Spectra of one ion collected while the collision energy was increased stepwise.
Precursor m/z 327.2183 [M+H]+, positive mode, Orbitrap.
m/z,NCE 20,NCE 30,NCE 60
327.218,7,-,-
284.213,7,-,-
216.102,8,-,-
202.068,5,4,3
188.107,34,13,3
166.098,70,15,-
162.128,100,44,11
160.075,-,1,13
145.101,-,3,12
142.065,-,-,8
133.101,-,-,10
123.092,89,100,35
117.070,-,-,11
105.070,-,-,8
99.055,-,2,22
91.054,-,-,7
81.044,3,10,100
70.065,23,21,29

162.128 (C11H16N+) is most intense at low collision energy but is overtaken by 81.044 (C4H5N2+) at high collision energy.
Annotate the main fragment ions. 188.107 C12H14NO+, 166.098 C8H12N3O+, 162.128 C11H16N+, 160.075 C10H10NO+, 145.101 C11H13+, 133.101 C10H13+, 123.092 C7H11N2+, 117.070 C9H9+
Which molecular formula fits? C19H26N4O
SMILES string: c1cc(CNC(=O)N2CCc3cc(CC)ccc3C2)nn1C(C)C
